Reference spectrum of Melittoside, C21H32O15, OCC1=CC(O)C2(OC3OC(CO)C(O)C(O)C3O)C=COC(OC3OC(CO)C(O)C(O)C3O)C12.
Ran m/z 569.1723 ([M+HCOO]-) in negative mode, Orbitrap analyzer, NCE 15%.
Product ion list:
strong (>30%): 179.0558 [C6H11O6-]
medium (5-30%): 89.0243 [C3H5O3-] 119.0349 [C4H7O4-] 161.0454 [C6H9O5-] 181.0503 [C9H9O4-] 343.1015 [C15H19O9-] 523.1643 [C21H31O15-]
weak (<5%): 569.1693
